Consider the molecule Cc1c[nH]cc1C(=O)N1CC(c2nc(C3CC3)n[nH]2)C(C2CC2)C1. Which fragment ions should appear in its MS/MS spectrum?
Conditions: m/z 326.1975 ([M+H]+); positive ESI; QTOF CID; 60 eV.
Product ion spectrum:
ABUNDANT (over 30%): m/z 108.045 [C6H6NO+] 190.135 [C11H16N3+]
LESS ABUNDANT (5 to 30%): m/z 80.050 [C5H6N+] 110.073 [C5H8N3+] 110.097 [C7H12N+] 122.073 [C6H8N3+] 123.082 [C8H11O+] 136.088 [C7H10N3+] 148.088 [C8H10N3+] 160.088 [C9H10N3+] 162.104 [C9H12N3+] 174.104 [C10H12N3+]
Ion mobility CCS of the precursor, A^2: 178.5
